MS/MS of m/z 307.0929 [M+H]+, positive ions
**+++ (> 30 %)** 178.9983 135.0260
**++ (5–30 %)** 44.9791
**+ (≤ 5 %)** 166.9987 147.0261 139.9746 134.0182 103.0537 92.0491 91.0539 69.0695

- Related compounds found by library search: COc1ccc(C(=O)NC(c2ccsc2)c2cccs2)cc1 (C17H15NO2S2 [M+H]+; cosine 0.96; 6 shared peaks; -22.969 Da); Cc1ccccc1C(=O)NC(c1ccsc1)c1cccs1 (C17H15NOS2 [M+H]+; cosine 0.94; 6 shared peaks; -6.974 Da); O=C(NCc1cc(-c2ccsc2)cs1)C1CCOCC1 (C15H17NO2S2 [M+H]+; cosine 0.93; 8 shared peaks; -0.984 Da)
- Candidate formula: C15H18N2OS2
- Which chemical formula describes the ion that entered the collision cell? C15H19N2OS2+
- Enter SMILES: O=C(NCc1cc(-c2ccsc2)cs1)NC1CCCC1
- Instrument: Orbitrap ID-X
- CE: NCE 60%
